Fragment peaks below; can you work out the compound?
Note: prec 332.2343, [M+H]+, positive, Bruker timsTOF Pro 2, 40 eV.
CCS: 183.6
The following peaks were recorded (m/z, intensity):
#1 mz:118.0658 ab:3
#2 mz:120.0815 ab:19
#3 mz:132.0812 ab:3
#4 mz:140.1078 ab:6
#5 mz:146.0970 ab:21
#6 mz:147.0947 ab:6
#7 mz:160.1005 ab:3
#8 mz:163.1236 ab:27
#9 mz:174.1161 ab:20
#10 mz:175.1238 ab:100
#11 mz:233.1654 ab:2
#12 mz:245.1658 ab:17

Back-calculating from [M+H]+, 332.2343 - 1.0073 yields a neutral mass of 331.2270 Da.
We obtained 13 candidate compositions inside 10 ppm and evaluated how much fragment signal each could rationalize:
C12H29N9S +1.1 ppm, 20%
C19H29N3O2 +3.2 ppm, 97%
C14H27F2N7 -7.8 ppm, 30%
C12H26FN9O +7.8 ppm, 41%
C24H29N -9.0 ppm, 21%
Best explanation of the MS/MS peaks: C19H29N3O2 (+3.2 ppm, RDBE 7).
Here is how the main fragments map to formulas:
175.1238 C11H15N2+, loss of C8H15NO2
174.1161 C11H14N2+, loss of C8H16NO2
163.1236 C10H15N2+, loss of C9H15NO2
146.0970 C10H12N+, loss of C9H18N2O2
120.0815 C8H10N+, loss of C11H20N2O2
Interpreted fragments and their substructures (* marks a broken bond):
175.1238 *Cc1ccccc1N1CCN(*)CC1
174.1161 *Cc1ccccc1N1CCN(*)CC1
163.1236 *c1ccccc1N1CCN(*)CC1
What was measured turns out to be CC(C)C(=O)NCc1ccccc1N1CCN(C(=O)C(C)C)CC1, i.e. C19H29N3O2.
